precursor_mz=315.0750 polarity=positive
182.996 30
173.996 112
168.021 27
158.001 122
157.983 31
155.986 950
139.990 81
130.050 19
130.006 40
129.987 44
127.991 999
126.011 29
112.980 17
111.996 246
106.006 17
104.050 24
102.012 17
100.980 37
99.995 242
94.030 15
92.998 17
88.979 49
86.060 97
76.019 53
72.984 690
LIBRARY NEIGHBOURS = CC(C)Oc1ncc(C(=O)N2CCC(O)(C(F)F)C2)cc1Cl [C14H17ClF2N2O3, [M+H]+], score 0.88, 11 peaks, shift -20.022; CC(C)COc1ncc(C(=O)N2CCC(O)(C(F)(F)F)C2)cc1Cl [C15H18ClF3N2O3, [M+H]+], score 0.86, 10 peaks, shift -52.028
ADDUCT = [M+H]+
FORMULA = C13H15ClN2O5
FRAGMENTS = 158.001 C6H5ClNO2+; 155.986 C6H3ClNO2+; 127.991 C5H3ClNO+; 111.996 C5H3ClN+; 99.995 C4H3ClN+
SMILES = CCOc1ncc(C(=O)N2CCOCC2C(=O)O)cc1Cl
NAME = 4-(5-chloro-6-ethoxypyridine-3-carbonyl)morpholine-3-carboxylic acid
INSTRUMENT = Bruker timsTOF Pro 2
COLLISION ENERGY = 60 eV
CCS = 172.8
